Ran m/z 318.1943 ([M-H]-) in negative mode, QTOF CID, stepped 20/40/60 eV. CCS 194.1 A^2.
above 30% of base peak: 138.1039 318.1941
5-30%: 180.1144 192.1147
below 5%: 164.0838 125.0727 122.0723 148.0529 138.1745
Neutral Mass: 319.2008
Precursor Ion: C16H24N5O2-
Fragments: 192.1147 C10H14N3O-; 180.1144 C9H14N3O-; 164.0838 C8H10N3O-; 138.1039 C7H12N3-; 125.0727 C6H9N2O-
Formula: C16H25N5O2
Rdbe: 7
Groups: amide; pyrazole
Smiles: c1c(C(C)(C)C)n[nH]c1NC(=O)CCCc1nc(CCC)no1
